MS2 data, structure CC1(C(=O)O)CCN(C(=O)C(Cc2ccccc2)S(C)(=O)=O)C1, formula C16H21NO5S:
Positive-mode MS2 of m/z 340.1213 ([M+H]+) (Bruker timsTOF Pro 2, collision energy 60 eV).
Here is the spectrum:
• 67.0421  0.10 = C4H5N+
• 79.0556  0.11 = C6H7+
• 80.0498  0.21 = C5H6N+
• 82.0667  0.38 = C5H8N+
• 84.0814  1.00 = C5H10N+
• 91.0546  0.39 = C7H7+
• 99.0465  0.11
• 103.0549  0.40 = C8H7+
• 104.0645  0.10
• 105.0714  0.24
• 124.0765  0.13 = C7H10NO+
• 131.0485  0.76 = C9H7O+
• 132.0562  0.69 = C9H8O+
• 145.0350  0.32
